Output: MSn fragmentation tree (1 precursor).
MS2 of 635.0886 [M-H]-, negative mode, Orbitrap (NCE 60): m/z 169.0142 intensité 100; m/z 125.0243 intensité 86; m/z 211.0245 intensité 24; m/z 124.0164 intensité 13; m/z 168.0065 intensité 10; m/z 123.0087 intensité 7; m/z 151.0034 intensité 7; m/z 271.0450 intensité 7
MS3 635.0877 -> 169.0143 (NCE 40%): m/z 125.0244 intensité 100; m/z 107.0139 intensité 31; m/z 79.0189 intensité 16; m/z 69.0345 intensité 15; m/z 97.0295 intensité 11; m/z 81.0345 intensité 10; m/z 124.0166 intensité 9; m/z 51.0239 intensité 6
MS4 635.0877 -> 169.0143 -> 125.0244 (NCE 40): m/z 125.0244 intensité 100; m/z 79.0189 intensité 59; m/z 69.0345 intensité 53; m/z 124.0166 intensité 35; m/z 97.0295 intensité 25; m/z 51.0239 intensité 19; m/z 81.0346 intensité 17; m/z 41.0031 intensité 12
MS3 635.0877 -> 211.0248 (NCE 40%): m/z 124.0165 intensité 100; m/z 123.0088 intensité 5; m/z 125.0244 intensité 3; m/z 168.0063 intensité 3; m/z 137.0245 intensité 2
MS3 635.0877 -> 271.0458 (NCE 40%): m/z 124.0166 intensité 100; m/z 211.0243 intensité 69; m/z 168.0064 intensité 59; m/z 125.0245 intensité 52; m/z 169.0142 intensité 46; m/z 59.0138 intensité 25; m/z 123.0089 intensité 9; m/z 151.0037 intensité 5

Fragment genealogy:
C27H23O18- -(C20H18O13)-> C7H5O5- -(CO2)-> C6H5O3-
C27H23O18- -(C18H16O12)-> C9H7O6-
C27H23O18- -(C16H12O10)-> C11H11O8-
Question: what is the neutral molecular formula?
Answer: C27H24O18
Question: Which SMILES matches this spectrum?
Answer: O=C(OCC1OC(OC(=O)c2cc(O)c(O)c(O)c2)C(O)C(OC(=O)c2cc(O)c(O)c(O)c2)C1O)c1cc(O)c(O)c(O)c1
Question: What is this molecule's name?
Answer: 1,3,6-Tris-o-(3,4,5-trihydroxybenzoyl)hexopyranose
Question: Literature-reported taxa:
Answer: Euphorbia lunulata, Euphorbia fischeriana, Euphorbia fischeri
